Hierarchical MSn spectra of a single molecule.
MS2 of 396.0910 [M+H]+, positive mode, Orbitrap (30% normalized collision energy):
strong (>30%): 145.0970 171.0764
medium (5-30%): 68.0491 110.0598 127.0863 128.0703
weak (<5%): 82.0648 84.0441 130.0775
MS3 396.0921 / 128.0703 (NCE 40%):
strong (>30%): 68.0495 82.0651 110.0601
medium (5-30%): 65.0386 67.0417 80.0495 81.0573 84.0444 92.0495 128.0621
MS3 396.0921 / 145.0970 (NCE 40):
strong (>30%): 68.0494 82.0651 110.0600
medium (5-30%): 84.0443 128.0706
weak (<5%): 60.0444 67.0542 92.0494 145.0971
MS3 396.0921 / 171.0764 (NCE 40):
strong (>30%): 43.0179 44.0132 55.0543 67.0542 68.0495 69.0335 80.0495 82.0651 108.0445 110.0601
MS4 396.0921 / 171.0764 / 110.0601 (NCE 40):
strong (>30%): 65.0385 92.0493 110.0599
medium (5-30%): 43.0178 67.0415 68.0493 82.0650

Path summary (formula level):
C17H23BrN3O3+, minus C11H13BrN2O gives C6H10NO2+
C17H23BrN3O3+, minus C11H10BrNO gives C6H13N2O2+
C17H23BrN3O3+, minus C10H12BrN gives C7H11N2O3+, minus CH3NO2 gives C6H8NO+
{"formula": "C17H22BrN3O3", "smiles": "NC(=O)CC1CN(C(=O)NCC2(c3cccc(Br)c3)CC2)CC1O"}
